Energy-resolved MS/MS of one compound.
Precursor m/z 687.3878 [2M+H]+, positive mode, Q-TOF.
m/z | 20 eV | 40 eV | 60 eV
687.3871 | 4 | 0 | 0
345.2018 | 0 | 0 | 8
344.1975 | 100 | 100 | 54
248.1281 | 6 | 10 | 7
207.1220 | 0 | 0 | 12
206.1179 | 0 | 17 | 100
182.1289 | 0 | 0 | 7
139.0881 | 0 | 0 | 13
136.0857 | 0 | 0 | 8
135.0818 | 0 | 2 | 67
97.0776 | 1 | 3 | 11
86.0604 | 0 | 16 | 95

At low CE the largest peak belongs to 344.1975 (C19H26N3O3+); by high CE, 206.1179 (C12H16NO2+) is largest.
fragments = 344.1975 C19H26N3O3+; 206.1179 C12H16NO2+; 139.0881 C7H11N2O+; 135.0818 C9H11O+; 97.0776 C5H9N2+; 86.0604 C4H8NO+
formula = C19H25N3O3
name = 1-[3-(3,5-dimethyl-1H-pyrazol-4-yl)morpholin-4-yl]-2-(4-methoxy-2-methylphenyl)ethan-1-one
smiles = COc1ccc(CC(=O)N2CCOCC2c2c(C)n[nH]c2C)c(C)c1
